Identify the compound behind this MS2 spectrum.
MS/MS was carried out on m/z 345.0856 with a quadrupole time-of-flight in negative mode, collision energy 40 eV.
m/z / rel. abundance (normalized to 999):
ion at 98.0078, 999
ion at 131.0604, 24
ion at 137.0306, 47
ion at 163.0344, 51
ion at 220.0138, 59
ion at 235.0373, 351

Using [M-H]-, the arithmetic 345.0856 + 1.0073 gives 346.0929 Da for M.
Mass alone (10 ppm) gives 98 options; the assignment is C16H18N4OS2, error +1.9 ppm, RDBE 10.
Identify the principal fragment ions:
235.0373 C11H11N2S2-, loss of C5H6N2O
220.0138 C10H8N2S2-, loss of C6H9N2O
163.0344 C8H7N2S-, loss of C8H10N2OS
137.0306 C7H7NS-, loss of C9H10N3OS
98.0078 C4H4NS-, loss of C12H13N3OS
Structural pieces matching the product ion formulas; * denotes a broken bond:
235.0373 *Nc1ccc(Sc2nc(C)cs2)cc1C
137.0306 *Nc1ccc(S*)cc1C
98.0078 *c1nc(C)cs1
It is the C16H18N4OS2 compound drawn as Cc1csc(Sc2ccc(NC(=O)NCC(C)C#N)c(C)c2)n1.
